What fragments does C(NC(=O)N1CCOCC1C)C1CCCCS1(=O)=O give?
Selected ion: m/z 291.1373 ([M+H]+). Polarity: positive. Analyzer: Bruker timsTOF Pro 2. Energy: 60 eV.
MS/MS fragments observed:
[70.0294, 100]
[102.0919, 63]
[72.0450, 47]
[84.0815, 14]
[81.0702, 14]
[100.0760, 9]
[79.0543, 8]
[77.0396, 7]
